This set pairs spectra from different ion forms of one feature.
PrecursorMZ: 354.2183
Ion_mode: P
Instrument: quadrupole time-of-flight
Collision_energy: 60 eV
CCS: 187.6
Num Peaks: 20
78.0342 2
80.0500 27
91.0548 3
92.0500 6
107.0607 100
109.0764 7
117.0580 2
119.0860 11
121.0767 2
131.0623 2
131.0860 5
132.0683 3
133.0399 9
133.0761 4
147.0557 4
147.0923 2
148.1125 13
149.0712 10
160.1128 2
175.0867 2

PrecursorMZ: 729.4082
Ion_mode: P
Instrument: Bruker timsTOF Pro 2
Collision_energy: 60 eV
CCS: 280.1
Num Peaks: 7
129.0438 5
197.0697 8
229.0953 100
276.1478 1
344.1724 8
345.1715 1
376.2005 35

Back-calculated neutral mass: 353.2110 from 354.2183 as [M+H]+, 353.2095 from 729.4082 as [2M+Na]+.
Based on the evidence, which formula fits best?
C21H27N3O2
Top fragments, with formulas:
from the [M+H]+ precursor, 149.0712 C8H9N2O+; 148.1125 C10H14N+; 119.0860 C9H11+; 107.0607 C6H7N2+; 80.0500 C5H6N+
What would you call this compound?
3-methoxy-N-{3-[(2,3,4,5-tetrahydro-1H-3-benzazepin-3-yl)methyl]pyridin-2-yl}butanamide
Inferred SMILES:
C(c1cccnc1NC(=O)CC(C)OC)N1CCc2ccccc2CC1
